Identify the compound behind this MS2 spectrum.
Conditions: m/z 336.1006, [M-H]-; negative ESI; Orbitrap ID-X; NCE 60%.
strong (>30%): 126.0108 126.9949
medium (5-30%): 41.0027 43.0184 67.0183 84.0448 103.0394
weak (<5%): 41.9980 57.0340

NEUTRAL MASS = 337.1081
PRECURSOR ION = C17H19ClNO4-
FRAGMENTS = 84.0448 C4H6NO-, 67.0183 C4H3O-, 57.0340 C3H5O-, 43.0184 C2H3O-, 41.0027 C2HO-
DIAGNOSTIC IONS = 41.9980 = cyanate
FORMULA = C17H20ClNO4
RDBE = 8
GROUPS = amide; alcohol; benzene ring; furan; aryl chloride
SMILES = CC(C)(Oc1ccc(Cl)cc1)C(=O)NCCC(O)c1ccco1
